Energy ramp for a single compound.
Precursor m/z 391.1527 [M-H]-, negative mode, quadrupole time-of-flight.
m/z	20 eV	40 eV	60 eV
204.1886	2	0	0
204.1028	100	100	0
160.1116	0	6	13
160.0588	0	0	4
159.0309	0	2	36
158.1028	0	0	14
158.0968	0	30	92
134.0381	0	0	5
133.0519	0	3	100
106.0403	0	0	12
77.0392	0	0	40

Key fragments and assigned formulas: 204.1028 C12H14NO2-, 160.1116 C11H14N-, 158.0968 C11H12N-, 106.0403 C5H4N3-, 77.0392 C6H5-
Determine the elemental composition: C20H20N6O3
Compound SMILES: O=C(O)c1ccccc1C1CCN(C(=O)Nc2cccnc2-n2cncn2)CC1
Compound: 2-(1-{[2-(1H-1,2,4-triazol-1-yl)pyridin-3-yl]carbamoyl}piperidin-4-yl)benzoic acid
